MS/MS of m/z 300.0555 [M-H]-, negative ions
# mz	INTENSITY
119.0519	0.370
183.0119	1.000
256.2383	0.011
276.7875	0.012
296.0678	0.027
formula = C12H15NO6S
fragments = 183.0119 C8H7O3S-
smiles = COC(=O)C(CO)NS(=O)(=O)c1ccc2c(c1)CCO2
instrument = Bruker timsTOF Pro 2
collision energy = 40 eV
ccs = 174.3
